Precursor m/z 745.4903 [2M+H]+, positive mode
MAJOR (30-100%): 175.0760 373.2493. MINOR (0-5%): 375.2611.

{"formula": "C22H32N2O3", "fragments": "373.2493 C22H33N2O3+; 175.0760 C11H11O2+", "groups": "amide, benzene ring, piperazine", "smiles": "CC1CN(C(=O)C(C)(C)C)CC(C)N1C(=O)c1ccc2c(c1)CC(C)(C)O2", "name": "1-[4-(2,2-dimethyl-2,3-dihydro-1-benzofuran-5-carbonyl)-3,5-dimethylpiperazin-1-yl]-2,2-dimethylpropan-1-one", "instrument": "Bruker timsTOF Pro 2", "collision_energy": "20/40/60 eV combined", "ccs": "287.0"}
